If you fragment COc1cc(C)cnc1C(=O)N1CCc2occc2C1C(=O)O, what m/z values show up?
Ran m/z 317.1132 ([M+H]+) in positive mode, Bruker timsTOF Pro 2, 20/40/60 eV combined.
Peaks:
strong (>30%): 150.0557 [C8H8NO2+] 122.0610 [C7H8NO+] 92.0497 [C6H6N+]
medium (5-30%): 317.1136 [C16H17N2O5+] 271.1081 [C15H15N2O3+] 179.0822 [C9H11N2O2+] 168.0654 [C8H10NO3+] 167.0829 [C8H11N2O2+] 151.0395 [C8H7O3+]
weak (<5%): 192.0290 [C9H6NO4+]
Collision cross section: 170.1
